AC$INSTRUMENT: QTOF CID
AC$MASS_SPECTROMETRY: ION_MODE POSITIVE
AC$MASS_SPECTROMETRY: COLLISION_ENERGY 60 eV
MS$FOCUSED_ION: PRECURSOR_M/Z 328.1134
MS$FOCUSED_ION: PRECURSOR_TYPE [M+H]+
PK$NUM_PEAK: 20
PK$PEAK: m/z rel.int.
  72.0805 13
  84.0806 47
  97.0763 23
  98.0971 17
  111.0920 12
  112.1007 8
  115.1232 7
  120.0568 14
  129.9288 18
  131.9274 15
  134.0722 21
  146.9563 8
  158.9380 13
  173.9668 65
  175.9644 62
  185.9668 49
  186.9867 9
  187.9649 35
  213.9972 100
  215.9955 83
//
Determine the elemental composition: C13H22BrN5
Give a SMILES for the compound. C1CN(C(C)CNc2ncncc2Br)CCN1CC
